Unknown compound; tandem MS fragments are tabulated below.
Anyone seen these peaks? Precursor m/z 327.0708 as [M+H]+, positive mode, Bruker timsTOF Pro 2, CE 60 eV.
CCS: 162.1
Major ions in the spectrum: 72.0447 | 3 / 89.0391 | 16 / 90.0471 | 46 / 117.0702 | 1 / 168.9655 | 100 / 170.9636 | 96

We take [M+H]+, so the intact neutral weighs 327.0708 - 1.0073 = 326.0635 Da.
Allowing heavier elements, C14H19BrN2O2 fits at +1.6 ppm (RDBE 6).
Assign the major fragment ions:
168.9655 C7H6Br+, loss of C7H14N2O2
90.0471 C7H6+, loss of C7H14BrN2O2
89.0391 C7H5+, loss of C7H15BrN2O2
Substructure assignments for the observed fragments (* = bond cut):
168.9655 *Cc1ccccc1Br
90.0471 *Cc1ccccc1*
89.0391 *Cc1ccccc1*
Candidate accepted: CCC(Cc1ccccc1Br)C(=O)NCCC(N)=O, C14H19BrN2O2.
